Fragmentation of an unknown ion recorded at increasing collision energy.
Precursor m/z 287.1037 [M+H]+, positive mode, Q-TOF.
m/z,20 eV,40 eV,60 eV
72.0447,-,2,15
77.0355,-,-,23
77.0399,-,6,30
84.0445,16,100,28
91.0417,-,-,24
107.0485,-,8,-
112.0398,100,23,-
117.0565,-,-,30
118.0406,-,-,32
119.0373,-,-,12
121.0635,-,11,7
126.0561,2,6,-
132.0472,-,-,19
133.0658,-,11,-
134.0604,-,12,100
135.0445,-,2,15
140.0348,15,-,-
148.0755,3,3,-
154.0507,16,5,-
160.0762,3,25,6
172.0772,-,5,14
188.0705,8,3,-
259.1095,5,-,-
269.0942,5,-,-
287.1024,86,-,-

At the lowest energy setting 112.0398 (C5H6NO2+) is the base peak; at the highest, 134.0604 (C8H8NO+) is.
- Assign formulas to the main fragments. 172.0772 C11H10NO+; 160.0762 C10H10NO+; 134.0604 C8H8NO+; 112.0398 C5H6NO2+; 84.0445 C4H6NO+; 77.0399 C6H5+; 72.0447 C3H6NO+
- what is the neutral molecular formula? C15H14N2O4
- Suggested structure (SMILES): COc1ccc(-c2cc(CN3C(=O)CCC3=O)on2)cc1
